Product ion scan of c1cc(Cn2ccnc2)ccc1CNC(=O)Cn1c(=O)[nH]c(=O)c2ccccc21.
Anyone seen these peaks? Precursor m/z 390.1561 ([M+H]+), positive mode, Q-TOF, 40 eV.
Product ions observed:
dominant | 120.0815 [C8H10N+], 132.0449 [C8H6NO+], 175.0512 [C9H7N2O2+]
intermediate | 93.0703 [C7H9+], 203.0462 [C10H7N2O3+]
